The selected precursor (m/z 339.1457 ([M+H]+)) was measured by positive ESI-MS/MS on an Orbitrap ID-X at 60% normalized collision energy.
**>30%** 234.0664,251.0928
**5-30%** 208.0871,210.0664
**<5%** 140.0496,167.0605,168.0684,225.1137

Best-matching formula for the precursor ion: C18H19N4O3+
Peak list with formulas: 251.0928 C14H11N4O+, 234.0664 C14H8N3O+, 225.1137 C13H13N4+, 208.0871 C13H10N3+
Which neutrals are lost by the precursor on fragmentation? C4H8O2 (C4H8O2) to 251.0928
Q: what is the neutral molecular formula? C18H18N4O3
Give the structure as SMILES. Cc1nn(-c2ccccc2)c2ncc(NC(=O)C3(O)CCOC3)cc12
